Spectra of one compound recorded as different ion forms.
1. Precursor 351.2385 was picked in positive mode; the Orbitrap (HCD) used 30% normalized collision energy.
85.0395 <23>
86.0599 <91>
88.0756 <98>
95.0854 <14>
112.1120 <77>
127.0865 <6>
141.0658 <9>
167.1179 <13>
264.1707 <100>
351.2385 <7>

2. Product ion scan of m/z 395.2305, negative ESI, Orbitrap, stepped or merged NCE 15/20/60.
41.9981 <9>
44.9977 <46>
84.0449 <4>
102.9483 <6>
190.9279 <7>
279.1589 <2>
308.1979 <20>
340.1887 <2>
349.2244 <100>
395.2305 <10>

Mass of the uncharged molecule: 350.2312 from 351.2385 as [M+H]+; 350.2323 from 395.2305 as [M+HCOO]-.
Elemental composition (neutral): C18H30N4O3. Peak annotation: from the [M+H]+ precursor, 264.1707 C14H22N3O2+; 112.1120 C7H14N+; 95.0854 C7H11+; 88.0756 C4H10NO+; 86.0599 C4H8NO+. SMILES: CCc1onc(C)c1NC(=O)NCC1(N2CCOCC2)CCCCC1.
